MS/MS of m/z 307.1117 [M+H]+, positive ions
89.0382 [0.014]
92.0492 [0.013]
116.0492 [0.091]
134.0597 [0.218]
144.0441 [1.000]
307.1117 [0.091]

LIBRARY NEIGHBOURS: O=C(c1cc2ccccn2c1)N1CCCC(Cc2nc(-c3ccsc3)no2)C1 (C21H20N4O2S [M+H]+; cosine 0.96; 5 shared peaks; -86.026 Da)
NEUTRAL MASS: 306.1038
FORMULA: C15H18N2O3S
SMILES: CS(=O)(=O)C1CCCN(C(=O)c2ccc3cc[nH]c3c2)C1
INSTRUMENT: Orbitrap ID-X
COLLISION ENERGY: merged NCE 15/20/60
